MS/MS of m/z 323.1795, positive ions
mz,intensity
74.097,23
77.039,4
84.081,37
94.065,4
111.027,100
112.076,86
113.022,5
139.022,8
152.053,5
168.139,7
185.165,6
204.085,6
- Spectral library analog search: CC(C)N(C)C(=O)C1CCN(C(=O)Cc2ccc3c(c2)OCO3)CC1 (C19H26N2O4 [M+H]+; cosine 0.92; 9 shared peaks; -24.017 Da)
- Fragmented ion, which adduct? [M+H]+
- Which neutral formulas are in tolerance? C25H22 (+0.2 ppm), C17H26N2O2S (+2.2 ppm), C15H28FO4P (+4.0 ppm), C9H22F4N6O2 (-5.6 ppm), C9H23ClN10O (-7.0 ppm); 29 CHNOPSFCl formulas within 10 ppm
- What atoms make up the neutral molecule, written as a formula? C17H26N2O2S
- What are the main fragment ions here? 139.022 C7H7OS+; 112.076 C6H10NO+; 111.027 C6H7S+; 84.081 C5H10N+; 74.097 C4H12N+
- Predicted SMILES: CCN(CC)C(=O)C1CCN(C(=O)Cc2ccc(C)s2)CC1
- Instrument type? Bruker timsTOF Pro 2
- Collision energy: 40 eV
- Collision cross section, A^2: 177.8
